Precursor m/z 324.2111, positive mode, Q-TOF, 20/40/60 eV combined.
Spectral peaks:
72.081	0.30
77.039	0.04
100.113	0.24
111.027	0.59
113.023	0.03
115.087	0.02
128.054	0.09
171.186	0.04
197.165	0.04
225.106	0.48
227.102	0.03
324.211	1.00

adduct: [M+H]+
formula: C17H29N3OS
smiles: CC1CCCN(C(C)(C)CNC(=O)NCCc2cccs2)C1
